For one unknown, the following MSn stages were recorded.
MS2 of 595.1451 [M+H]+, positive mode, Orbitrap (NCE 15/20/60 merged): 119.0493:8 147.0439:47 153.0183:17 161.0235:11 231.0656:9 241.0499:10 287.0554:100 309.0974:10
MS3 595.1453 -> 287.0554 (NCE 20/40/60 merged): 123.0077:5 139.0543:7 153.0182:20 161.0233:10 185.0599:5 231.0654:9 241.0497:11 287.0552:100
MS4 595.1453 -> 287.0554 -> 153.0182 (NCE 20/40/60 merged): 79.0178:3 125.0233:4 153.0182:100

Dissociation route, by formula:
C30H27O13+ -(C15H16O7)-> C15H11O6+ -(C8H6O2)-> C7H5O4+
formula	C30H26O13
smiles	O=C(C=Cc1ccc(O)cc1)OCC1OC(Oc2ccc3c(=O)cc(-c4ccc(O)c(O)c4)oc3c2O)C(O)C(O)C1O
